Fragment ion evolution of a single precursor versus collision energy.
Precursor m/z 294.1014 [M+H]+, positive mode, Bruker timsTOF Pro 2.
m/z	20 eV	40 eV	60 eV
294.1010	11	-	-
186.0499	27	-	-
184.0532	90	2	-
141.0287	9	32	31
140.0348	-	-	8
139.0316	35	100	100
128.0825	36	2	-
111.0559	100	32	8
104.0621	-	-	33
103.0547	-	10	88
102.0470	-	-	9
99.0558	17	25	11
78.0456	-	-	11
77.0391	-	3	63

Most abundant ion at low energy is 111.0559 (C5H7N2O+); at high energy it is 139.0316 (C8H8Cl+).
What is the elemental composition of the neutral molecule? C14H16ClN3O2. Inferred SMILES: Cc1noc(CCNC(=O)Cc2ccc(C)c(Cl)c2)n1.
